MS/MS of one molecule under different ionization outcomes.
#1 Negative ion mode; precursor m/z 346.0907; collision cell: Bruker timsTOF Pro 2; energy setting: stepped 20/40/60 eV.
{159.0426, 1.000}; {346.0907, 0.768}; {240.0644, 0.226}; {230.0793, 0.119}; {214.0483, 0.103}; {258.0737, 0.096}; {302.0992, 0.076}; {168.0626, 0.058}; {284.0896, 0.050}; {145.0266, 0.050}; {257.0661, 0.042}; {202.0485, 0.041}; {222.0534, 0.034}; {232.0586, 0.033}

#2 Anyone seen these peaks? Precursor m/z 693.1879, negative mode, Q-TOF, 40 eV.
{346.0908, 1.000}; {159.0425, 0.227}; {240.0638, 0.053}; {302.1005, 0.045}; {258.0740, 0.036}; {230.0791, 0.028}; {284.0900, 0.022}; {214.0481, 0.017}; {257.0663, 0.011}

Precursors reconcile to 347.0980 from 346.0907 as [M-H]-, 347.0976 from 693.1879 as [2M-H]-.
Molecular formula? C15H16F3NO5. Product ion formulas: from the [M-H]- precursor, 302.0992 C14H15F3NO3-; 240.0644 C12H9F3NO-; 230.0793 C11H11F3NO-; 214.0483 C10H7F3NO-; 159.0426 C8H6F3-. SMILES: O=C(C1COCCO1)N(CC(=O)O)Cc1ccc(C(F)(F)F)cc1.
